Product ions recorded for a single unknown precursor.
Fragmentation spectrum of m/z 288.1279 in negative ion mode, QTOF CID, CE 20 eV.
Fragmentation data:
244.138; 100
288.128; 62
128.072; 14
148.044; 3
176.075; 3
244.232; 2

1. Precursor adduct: [M-H]-
2. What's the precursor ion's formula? C13H22NO4S-
3. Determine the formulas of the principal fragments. 244.138 C12H22NO2S-, 148.044 C5H10NO2S-, 128.072 C6H10NO2-
4. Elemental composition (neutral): C13H23NO4S
5. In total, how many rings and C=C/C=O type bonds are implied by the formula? 3
6. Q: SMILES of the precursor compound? CC1CN(S(=O)(=O)CC2CCCCC2)CC1C(=O)O
